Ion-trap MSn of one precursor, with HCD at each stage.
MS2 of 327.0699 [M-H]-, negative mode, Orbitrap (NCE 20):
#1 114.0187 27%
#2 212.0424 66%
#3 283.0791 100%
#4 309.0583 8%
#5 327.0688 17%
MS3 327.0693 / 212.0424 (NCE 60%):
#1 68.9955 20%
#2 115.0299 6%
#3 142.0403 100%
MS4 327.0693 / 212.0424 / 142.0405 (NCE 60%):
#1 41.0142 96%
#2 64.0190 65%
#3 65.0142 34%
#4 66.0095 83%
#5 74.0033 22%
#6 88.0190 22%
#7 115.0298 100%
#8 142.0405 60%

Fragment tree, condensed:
C13H10F3N4O3-, minus C4H5NO3 gives C9H5F3N3-, minus CHF3 gives C8H4N3-
Formula: C13H11F3N4O3
Smiles: NC(=O)CC(Nc1nc(C(F)(F)F)nc2ccccc12)C(=O)O
